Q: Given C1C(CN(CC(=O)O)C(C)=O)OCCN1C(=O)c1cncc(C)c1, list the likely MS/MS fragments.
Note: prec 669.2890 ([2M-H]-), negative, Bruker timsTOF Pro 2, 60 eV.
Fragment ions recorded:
292.131/100
72.046/20
136.038/11
159.056/7
179.083/6
136.054/6
169.075/6
248.139/6
116.036/5
